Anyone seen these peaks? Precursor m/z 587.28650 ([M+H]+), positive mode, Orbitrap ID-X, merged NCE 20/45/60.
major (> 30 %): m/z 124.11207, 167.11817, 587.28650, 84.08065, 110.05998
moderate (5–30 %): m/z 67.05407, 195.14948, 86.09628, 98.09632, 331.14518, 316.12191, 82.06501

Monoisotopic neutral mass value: 586.2791. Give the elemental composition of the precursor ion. C33H39N4O6+. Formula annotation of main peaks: 167.11817 C9H15N2O+; 124.11207 C8H14N+; 84.08065 C5H10N+. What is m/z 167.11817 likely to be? C9H15N2O+. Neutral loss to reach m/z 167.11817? C24H24N2O5. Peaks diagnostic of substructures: 84.08065 = tetrahydropyridinium (piperidine type). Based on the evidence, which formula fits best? C33H38N4O6. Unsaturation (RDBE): 17. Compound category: Camptothecins. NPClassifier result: Alkaloids > Tryptophan alkaloids > Pyrroloquinoline alkaloids. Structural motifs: lactone; alcohol; tertiary amine; carbamate; benzene ring; pyridine; piperidine. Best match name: irinotecan. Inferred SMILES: CCc1c2c(nc3ccc(OC(=O)N4CCC(N5CCCCC5)CC4)cc13)-c1cc3c(c(=O)n1C2)COC(=O)C3(O)CC.
